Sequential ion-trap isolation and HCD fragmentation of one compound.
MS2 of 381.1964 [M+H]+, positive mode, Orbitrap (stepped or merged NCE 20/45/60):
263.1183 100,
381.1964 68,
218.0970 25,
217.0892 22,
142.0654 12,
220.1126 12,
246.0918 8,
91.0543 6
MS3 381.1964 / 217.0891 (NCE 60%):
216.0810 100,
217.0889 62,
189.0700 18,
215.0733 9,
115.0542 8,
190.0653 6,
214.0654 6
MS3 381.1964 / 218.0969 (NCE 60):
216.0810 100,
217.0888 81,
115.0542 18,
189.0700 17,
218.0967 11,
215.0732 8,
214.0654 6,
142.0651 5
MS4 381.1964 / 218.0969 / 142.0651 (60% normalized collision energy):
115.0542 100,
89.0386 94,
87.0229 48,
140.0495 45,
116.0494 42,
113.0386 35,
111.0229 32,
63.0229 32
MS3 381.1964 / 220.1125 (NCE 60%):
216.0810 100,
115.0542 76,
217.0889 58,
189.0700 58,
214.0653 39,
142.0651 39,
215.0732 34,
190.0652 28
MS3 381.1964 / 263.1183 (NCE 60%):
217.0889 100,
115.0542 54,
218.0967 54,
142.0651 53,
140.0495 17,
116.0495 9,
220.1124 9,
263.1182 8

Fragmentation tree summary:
C26H25N2O+, minus C10H14NO gives C16H11N+
C26H25N2O+, minus C10H13NO gives C16H12N+, minus C6H4 gives C10H8N+
C26H25N2O+, minus C10H11NO gives C16H14N+
C26H25N2O+, minus C9H10 gives C17H15N2O+
1. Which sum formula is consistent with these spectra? C26H24N2O
2. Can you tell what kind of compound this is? Quinolines and derivatives / Phenylquinolines
3. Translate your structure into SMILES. CCC(NC(=O)c1c(C)c(-c2ccccc2)nc2ccccc12)c1ccccc1
